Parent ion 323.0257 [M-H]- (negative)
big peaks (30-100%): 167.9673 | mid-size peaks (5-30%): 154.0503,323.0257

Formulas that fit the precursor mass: C9H14Cl2N6OS (+0.9 ppm), C14H13ClN2O3S (-1.7 ppm), C8H13F4N2O3PS (+2.8 ppm); 56 CHNOPSFCl formulas within 5 ppm. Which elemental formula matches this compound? C14H13ClN2O3S. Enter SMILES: n1cccc2c(Cl)c(C(=O)N3CCCCC3C(=O)O)sc12. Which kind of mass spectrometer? Orbitrap ID-X. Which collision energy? 20% (normalized).
